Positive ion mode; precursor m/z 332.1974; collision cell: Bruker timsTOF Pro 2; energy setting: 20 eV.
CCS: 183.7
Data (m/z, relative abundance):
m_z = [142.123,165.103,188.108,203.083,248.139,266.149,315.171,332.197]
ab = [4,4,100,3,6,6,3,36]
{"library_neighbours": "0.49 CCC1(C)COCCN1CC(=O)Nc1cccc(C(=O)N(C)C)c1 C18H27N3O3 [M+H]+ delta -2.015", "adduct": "[M+H]+", "candidate_formulas": "C11H25N9OS (-0.5 ppm), C18H25N3O3 (+1.6 ppm), C13H23F2N7O (-9.3 ppm); 23 CHNOPSFCl formulas within 10 ppm", "formula": "C18H25N3O3", "smiles": "COC1CC(C(N)=O)N(C(=O)c2ccc(N3CCCCC3)cc2)C1"}
